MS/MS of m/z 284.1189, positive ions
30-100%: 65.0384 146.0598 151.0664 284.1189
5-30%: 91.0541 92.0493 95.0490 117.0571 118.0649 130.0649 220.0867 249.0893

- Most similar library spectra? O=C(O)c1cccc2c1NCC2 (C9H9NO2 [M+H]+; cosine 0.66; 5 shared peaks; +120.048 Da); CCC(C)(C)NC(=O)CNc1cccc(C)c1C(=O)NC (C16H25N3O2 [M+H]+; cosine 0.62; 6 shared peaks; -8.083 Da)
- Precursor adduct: [M+H]+
- Which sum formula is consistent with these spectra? C16H14FN3O
- Determine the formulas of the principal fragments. 249.0893 C15H11N3O+, 220.0867 C14H10N3+, 151.0664 C8H8FN2+, 91.0541 C7H7+
- What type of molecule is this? Benzodiazines
- Does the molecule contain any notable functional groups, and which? aniline nitrogen; benzene ring; pyrimidine
- What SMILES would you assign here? Cc1ccccc1-n1c(CF)nc2ccc(N)cc2c1=O
- Structure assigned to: afloqualone
- Instrument: Orbitrap ID-X, MSn scans merged into one pseudo-MS2
- Which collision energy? merged NCE 20/40/45/60
